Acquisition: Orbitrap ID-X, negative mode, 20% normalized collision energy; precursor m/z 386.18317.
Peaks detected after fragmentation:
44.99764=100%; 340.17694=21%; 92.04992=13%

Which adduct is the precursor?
[M+HCOO]-
Candidate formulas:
C14H28FNO7 (0.0 ppm), C18H23N5O2 (-0.6 ppm), C15H29F2NO3S (+3.9 ppm); 15 CHNOPSFCl formulas within 5 ppm
Candidate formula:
C18H23N5O2
Which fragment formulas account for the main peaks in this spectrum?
340.17694 C18H22N5O2-, 92.04992 C6H6N-
Rings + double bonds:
10
Anyone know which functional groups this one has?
amide; pyridine; pyrrolidine
Structure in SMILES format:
CCCOc1nccnc1N1CCC(NC(=O)Cc2cccnc2)C1
Which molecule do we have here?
N-[1-(3-PROPOXYPYRAZIN-2-YL)PYRROLIDIN-3-YL]-2-(PYRIDIN-3-YL)ACETAMIDE
